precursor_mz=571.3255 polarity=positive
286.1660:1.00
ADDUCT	[2M+H]+
FORMULA	C15H19N5O
FRAGMENTS	286.1660 C15H20N5O+
INSTRUMENT	Bruker timsTOF Pro 2
COLLISION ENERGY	20 eV
CCS	235.4
